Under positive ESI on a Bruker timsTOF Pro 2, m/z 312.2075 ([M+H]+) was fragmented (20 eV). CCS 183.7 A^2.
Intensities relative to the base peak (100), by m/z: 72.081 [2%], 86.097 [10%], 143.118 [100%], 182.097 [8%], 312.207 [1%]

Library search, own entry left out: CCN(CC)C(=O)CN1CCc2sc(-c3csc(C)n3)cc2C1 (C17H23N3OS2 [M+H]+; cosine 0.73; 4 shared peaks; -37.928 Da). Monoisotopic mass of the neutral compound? 311.1998. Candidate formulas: C11H27ClFN7 (+0.6 ppm), C19H25N3O (+1.5 ppm), C11H29N5O3S (+3.6 ppm), C18H30ClNO (-4.4 ppm), C12H22FN9 (+6.4 ppm); 16 CHNOPSFCl formulas within 10 ppm. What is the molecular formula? C19H25N3O. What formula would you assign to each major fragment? 182.097 C13H12N+, 143.118 C7H15N2O+, 86.097 C5H12N+. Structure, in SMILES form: CCN(CC)C(=O)CN1CC=C(c2c[nH]c3ccccc23)CC1.
